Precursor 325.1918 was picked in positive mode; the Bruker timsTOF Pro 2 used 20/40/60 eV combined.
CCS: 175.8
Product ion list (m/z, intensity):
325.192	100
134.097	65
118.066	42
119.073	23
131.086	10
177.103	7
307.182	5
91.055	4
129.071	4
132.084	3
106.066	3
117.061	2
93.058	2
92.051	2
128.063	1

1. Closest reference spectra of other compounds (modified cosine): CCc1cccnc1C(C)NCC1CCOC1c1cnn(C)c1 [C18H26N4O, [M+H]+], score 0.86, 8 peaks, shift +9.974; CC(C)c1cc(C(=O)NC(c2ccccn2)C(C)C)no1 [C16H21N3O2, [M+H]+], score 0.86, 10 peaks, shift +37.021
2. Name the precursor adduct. [M+H]+
3. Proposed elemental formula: C20H24N2O2
4. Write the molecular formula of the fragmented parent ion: C20H25N2O2+
5. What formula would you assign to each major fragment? 134.097 C9H12N+, 119.073 C8H9N+, 118.066 C8H8N+
6. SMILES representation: CC(CCc1ccncc1)NC(=O)C1(O)CCc2ccccc2C1
